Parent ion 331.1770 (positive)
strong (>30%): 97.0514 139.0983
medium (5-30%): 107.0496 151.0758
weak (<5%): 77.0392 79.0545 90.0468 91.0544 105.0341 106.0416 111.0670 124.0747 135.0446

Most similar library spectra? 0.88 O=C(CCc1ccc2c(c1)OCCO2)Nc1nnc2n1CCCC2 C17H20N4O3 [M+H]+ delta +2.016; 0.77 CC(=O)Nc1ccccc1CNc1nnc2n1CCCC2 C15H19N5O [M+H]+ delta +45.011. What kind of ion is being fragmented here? [M+H]+. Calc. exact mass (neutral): 330.1692. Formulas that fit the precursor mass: C11H28Cl2N6O (-1.3 ppm), C17H22N4O3 (+1.6 ppm), C10H19FN10O2 (+6.3 ppm), C17H22F4N2 (-6.6 ppm), C10H27N4O6P (+8.8 ppm); 39 CHNOPSFCl formulas within 10 ppm. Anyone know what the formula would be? C17H22N4O3. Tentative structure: c1(OC)cc(CCC(=O)Nc2nnc3n2CCCC3)ccc1OC. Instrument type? Bruker timsTOF Pro 2. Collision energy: 60 eV. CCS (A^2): 171.4.
